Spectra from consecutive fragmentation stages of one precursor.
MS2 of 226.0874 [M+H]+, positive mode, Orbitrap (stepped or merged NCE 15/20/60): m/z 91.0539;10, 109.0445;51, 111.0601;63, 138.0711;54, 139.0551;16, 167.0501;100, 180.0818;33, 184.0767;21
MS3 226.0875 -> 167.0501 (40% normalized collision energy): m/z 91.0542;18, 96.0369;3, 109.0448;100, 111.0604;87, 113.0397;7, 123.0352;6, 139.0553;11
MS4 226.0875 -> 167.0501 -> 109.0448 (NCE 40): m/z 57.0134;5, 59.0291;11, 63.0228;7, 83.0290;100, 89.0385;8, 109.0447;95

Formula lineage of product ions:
C11H13FNO3+ -(C2H5NO)-> C9H8FO2+ -(C2H2O2)-> C7H6F+
{"formula": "C11H12FNO3", "smiles": "CC(=O)NC(C(=O)O)c1ccc(F)c(C)c1"}
